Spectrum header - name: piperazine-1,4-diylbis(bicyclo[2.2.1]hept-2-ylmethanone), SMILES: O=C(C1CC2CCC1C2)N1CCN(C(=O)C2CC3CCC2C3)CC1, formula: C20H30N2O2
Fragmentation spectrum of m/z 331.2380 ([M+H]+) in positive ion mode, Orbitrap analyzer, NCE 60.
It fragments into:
95.0851   1000 C7H11+
87.0913   219 C4H11N2+
67.0539   57 C5H7+
123.0800   22 C8H11O+
